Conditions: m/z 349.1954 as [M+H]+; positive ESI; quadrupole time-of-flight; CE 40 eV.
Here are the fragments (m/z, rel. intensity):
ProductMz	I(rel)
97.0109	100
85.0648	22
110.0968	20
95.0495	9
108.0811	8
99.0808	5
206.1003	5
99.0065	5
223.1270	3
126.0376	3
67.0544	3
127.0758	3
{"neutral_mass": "348.1871", "precursor_ion": "C19H29N2O2S+", "formula": "C19H28N2O2S", "smiles": "O(C)CC1(CC(=O)N(Cc2ccsc2)C2CC23CCNCC3)CC1"}
